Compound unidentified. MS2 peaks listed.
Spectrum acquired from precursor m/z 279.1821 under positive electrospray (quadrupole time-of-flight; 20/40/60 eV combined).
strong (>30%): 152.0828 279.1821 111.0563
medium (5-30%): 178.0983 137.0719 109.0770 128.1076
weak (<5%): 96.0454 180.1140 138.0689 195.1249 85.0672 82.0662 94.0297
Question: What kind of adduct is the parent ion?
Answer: [M+H]+
Question: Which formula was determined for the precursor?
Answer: C14H23N4O2+
Question: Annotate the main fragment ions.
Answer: 178.0983 C9H12N3O+; 152.0828 C7H10N3O+; 137.0719 C7H9N2O+; 111.0563 C5H7N2O+; 109.0770 C6H9N2+
Question: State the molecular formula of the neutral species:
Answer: C14H22N4O2
Question: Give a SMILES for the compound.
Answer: COc1cc(N2CCN(CC3CCCO3)CC2)ncn1
